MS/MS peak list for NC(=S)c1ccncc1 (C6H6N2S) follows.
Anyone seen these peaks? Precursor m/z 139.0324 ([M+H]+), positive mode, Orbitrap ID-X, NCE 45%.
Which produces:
pic 79.0415 intensité 67 = C5H5N+, pic 80.0493 intensité 9 = C5H6N+, pic 105.0446 intensité 10, pic 106.0525 intensité 36, pic 112.0215 intensité 100, pic 139.0325 intensité 13 = C6H7N2S+
